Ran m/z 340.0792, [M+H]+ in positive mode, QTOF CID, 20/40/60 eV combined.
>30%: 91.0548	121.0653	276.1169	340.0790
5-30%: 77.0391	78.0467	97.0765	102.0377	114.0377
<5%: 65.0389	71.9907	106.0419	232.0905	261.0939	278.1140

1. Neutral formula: C14H17N3O3S2
2. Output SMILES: COc1cccc(CS(=O)(=O)c2nnc(N3CCCC3)s2)c1
